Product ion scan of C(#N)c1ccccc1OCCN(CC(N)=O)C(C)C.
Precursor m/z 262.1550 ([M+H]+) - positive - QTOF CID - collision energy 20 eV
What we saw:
262.1554:17[C14H20N3O2+] 220.1089:15[C11H14N3O2+] 217.1345:94[C13H17N2O+] 203.0825:8[C11H11N2O2+] 175.0875:100[C10H11N2O+] 146.0610:3[C9H8NO+]
Ion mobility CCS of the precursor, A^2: 157.6
